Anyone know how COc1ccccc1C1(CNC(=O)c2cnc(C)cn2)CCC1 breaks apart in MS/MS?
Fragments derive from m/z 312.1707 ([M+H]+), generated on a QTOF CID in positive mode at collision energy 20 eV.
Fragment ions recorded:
MZ | intensity
312.1707 | 28
204.1134 | 16
186.1025 | 3
175.1125 | 70
138.0666 | 22
121.0652 | 100
93.0449 | 3
91.0542 | 4
67.0544 | 2
Collision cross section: 172.5
